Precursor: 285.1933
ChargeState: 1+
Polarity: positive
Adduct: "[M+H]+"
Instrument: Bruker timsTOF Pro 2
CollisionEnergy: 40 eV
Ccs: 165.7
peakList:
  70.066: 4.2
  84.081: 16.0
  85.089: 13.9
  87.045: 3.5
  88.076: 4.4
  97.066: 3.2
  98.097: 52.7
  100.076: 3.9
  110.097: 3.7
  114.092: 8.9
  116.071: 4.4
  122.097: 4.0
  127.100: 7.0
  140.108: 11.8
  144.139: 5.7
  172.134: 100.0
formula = C13H24N4O3
smiles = COCC1CN(Cc2nc(N(C)C)no2)CC(C)(C)O1
